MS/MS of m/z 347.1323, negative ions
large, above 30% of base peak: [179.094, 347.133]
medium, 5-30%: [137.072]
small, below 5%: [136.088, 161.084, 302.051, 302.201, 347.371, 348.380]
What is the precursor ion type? [M-H]-
State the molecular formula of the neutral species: C17H18F2N4O2
Which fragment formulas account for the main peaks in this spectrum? 179.094 C8H11N4O-, 161.084 C8H9N4-, 137.072 C7H9N2O-, 136.088 C7H10N3-
Notes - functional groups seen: amide, benzene ring, pyrrolidine, pyrimidine, aryl fluoride
What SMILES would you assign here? Nc1nc(O)cc(C2CCN(C(=O)CCc3cccc(F)c3F)C2)n1
MS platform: Bruker timsTOF Pro 2
CE: 20/40/60 eV combined
Collision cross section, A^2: 190.8
